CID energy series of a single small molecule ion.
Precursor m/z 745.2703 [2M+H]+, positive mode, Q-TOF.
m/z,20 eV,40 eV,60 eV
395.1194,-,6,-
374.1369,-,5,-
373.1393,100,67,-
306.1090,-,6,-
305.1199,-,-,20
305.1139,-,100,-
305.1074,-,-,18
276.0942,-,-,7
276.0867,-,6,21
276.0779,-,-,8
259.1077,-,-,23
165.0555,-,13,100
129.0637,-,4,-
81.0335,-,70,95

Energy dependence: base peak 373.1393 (C19H21N2O6+) at low CE -> 165.0555 (C9H9O3+) at high CE.
fragments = 373.1393 C19H21N2O6+, 305.1139 C15H17N2O5+, 276.0867 C14H14NO5+, 259.1077 C14H15N2O3+, 165.0555 C9H9O3+, 81.0335 C5H5O+
formula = C19H20N2O6
smiles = O=C(O)COc1cccc(CNC(=O)C2CC(=O)N(Cc3ccco3)C2)c1
name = 2-{3-[({1-[(furan-2-yl)methyl]-5-oxopyrrolidin-3-yl}formamido)methyl]phenoxy}acetic acid
